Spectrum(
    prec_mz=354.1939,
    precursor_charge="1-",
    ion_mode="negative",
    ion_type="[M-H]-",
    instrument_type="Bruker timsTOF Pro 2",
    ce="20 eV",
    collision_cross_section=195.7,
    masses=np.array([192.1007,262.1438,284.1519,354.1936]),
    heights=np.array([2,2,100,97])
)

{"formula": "C19H25N5O2", "fragments": "284.1519 C15H18N5O-", "groups": "amide; pyridine; piperidine; pyrazole", "smiles": "N(C(=O)C1CCCN(C(=O)CCC)C1)c1cnn(Cc2ccccn2)c1"}
